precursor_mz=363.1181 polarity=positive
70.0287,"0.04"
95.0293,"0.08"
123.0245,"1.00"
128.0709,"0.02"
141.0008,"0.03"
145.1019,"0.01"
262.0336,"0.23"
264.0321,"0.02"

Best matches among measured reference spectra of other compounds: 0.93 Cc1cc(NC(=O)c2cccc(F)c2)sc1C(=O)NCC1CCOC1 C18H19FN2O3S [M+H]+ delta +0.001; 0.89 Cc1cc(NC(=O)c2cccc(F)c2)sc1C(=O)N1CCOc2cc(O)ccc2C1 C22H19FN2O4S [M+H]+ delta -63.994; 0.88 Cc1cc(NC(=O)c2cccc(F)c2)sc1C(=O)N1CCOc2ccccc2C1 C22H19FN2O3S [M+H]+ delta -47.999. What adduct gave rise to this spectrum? [M+H]+. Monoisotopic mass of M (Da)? 362.1100. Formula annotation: C18H19FN2O3S. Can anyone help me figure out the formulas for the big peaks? 262.0336 C13H9FNO2S+, 123.0245 C7H4FO+, 95.0293 C6H4F+. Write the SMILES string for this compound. Cc1cc(NC(=O)c2cccc(F)c2)sc1C(=O)N1CCOC(C)C1. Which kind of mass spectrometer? Bruker timsTOF Pro 2. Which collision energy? 40 eV. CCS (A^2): 188.8.
